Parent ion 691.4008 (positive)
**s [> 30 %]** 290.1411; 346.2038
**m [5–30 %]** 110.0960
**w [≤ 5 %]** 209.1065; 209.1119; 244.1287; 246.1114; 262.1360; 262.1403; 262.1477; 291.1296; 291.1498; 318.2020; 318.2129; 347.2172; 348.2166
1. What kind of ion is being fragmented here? [2M+H]+
2. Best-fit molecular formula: C18H24FN5O
3. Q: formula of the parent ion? C36H49F2N10O2+
4. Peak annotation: 346.2038 C18H25FN5O+, 290.1411 C14H17FN5O+
5. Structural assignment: CC(C)(C)n1cc(CN2CCN(Cc3cccc(F)c3)C(=O)C2)nn1
6. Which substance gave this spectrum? 4-[(1-tert-butyl-1H-1,2,3-triazol-4-yl)methyl]-1-[(3-fluorophenyl)methyl]piperazin-2-one
7. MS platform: Bruker timsTOF Pro 2
8. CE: 40 eV
9. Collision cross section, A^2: 249.3
